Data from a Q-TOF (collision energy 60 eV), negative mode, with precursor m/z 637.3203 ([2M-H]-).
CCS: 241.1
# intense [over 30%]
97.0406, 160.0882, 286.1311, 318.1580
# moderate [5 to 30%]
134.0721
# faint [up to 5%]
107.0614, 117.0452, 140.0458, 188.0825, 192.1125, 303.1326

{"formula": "C15H21N5O3", "smiles": "COCCn1ncc2c1C(NC(=O)c1cn(C)c(=O)[nH]1)CCC2"}
